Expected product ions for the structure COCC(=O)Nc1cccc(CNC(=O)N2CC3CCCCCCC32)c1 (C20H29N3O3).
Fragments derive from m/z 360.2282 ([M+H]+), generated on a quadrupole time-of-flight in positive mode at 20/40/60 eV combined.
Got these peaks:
5–30 %: 81.070 / 91.054 / 106.066 / 110.073 / 118.066 / 120.081 / 135.069 / 140.144 / 161.071 / 195.113 / 238.119 / 250.119
> 30 %: 150.092 / 178.087 / 221.093 / 360.229
CCS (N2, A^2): 190.0
